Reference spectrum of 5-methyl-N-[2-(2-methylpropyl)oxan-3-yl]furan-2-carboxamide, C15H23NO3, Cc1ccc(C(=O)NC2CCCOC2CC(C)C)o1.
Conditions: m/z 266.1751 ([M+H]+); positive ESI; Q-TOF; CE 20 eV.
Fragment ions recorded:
INTENSE (>30%): [126.056,266.176]
MODERATE (5-30%): [141.128,81.070,123.117,109.029]
FAINT (<5%): [67.054,71.049,97.101,85.065]
